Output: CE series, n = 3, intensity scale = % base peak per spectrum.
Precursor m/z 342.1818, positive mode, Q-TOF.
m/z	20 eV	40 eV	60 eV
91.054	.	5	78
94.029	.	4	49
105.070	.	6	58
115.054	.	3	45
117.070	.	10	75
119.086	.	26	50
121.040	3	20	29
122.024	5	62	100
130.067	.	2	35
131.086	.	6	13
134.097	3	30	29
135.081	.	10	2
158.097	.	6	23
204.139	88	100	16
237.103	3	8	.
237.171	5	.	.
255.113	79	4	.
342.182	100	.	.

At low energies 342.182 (C19H24N3O3+) dominates the spectrum; 122.024 (C6H4NO2+) does so at high energies.
The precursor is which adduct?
[M+H]+
Main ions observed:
255.113 C15H15N2O2+, 204.139 C13H18NO+, 158.097 C11H12N+, 134.097 C9H12N+, 131.086 C10H11+, 130.067 C9H8N+, 122.024 C6H4NO2+, 121.040 C6H5N2O+
What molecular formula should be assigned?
C19H23N3O3
Structure, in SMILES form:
Cc1ccc(C(CN2CCOCC2)NC(=O)c2cccnc2O)cc1
